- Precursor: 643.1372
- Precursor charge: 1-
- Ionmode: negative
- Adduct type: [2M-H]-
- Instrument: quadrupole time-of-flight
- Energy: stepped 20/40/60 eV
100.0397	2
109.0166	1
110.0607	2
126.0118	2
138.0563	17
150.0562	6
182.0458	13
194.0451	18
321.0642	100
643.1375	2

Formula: C15H15ClN2O4
Smiles: O=C(NC1(C(=O)O)CC1)C1CC(=O)N(c2ccc(Cl)cc2)C1
